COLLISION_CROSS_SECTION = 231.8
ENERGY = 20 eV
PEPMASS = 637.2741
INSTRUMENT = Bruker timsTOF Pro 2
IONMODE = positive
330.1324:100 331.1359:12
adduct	[2M+Na]+
formula	C16H21NO5
